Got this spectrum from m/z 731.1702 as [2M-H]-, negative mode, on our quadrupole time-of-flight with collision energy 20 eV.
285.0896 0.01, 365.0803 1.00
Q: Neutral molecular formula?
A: C16H18N2O6S
Q: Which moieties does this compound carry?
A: carboxylic acid, amide, sulfonamide, benzene ring, furan
Q: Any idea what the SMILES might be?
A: CN(Cc1ccc(C(=O)O)cc1)C(=O)c1ccc(CNS(C)(=O)=O)o1
